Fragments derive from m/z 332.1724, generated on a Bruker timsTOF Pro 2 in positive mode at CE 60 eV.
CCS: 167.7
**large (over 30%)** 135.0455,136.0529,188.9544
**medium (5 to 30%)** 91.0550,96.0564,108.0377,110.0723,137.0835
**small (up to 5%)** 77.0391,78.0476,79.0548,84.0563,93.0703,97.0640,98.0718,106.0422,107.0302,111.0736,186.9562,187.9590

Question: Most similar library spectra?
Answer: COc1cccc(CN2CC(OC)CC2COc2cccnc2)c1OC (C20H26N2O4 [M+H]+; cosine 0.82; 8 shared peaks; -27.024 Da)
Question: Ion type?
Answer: [M+H]+
Question: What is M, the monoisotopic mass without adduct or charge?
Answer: 331.1644
Question: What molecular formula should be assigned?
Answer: C16H21N5O3
Question: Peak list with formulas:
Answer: 137.0835 C6H9N4+; 135.0455 C8H7O2+; 110.0723 C5H8N3+; 97.0640 C6H9O+; 96.0564 C4H6N3+; 91.0550 C7H7+; 84.0563 C3H6N3+; 77.0391 C6H5+
Question: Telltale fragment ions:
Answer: 91.0550 = benzyl/tropylium, 77.0391 = phenyl
Question: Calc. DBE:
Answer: 9
Question: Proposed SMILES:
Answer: COc1cccc(CNC(=O)C2Cn3c(C)nnc3CN2)c1OC
Question: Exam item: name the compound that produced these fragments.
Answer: N-[(2,3-dimethoxyphenyl)methyl]-3-methyl-5H,6H,7H,8H-[1,2,4]triazolo[4,3-a]pyrazine-6-carboxamide
